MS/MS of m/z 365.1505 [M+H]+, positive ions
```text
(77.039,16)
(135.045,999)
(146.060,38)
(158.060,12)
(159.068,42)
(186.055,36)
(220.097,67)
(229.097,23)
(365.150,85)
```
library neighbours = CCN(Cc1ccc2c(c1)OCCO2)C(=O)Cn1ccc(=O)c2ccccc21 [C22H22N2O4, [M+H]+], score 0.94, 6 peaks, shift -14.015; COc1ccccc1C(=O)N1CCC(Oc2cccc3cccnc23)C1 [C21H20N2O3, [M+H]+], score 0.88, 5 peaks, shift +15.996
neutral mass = 364.1423
candidate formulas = C21H20N2O4 (+2.5 ppm), C8H23Cl2FN10O (+4.1 ppm), C15H29N2O2PS2 (+6.6 ppm), C18H24N2O4S (-6.7 ppm), C16H18F2N6O2 (-7.4 ppm); 94 CHNOPSFCl formulas within 10 ppm
formula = C21H20N2O4
diagnostic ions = 135.045 = methylenedioxybenzyl or methoxybenzoyl
smiles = CCN(Cc1ccc2c(c1)OCO2)C(=O)Cn1ccc(=O)c2ccccc21
instrument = Bruker timsTOF Pro 2
collision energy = 40 eV
ccs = 185.2
